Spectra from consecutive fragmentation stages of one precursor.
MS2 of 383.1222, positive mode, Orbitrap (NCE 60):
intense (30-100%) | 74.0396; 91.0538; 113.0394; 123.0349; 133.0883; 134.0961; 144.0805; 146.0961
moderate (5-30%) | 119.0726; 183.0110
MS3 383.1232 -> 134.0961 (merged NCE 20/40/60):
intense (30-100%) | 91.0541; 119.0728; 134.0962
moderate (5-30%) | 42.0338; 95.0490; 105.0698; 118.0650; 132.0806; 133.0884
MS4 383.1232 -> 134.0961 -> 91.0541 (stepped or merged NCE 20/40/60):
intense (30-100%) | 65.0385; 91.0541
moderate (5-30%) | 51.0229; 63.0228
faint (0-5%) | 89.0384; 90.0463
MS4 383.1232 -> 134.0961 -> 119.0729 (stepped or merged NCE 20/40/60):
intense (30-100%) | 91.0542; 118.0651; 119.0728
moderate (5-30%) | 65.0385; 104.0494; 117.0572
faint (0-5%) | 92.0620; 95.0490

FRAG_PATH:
C18H21F2N2O3S+ -(C9H9F2NO3S)-> C9H12N+ -(C2H5N)-> C7H7+
C18H21F2N2O3S+ -(C9H9F2NO3S)-> C9H12N+ -(CH3)-> C8H9N+
Q: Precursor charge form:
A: [M+H]+
Q: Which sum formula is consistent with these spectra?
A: C18H20F2N2O3S
Q: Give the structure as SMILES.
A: CN1CCN(S(=O)(=O)c2ccccc2OC(F)F)C(c2ccccc2)C1
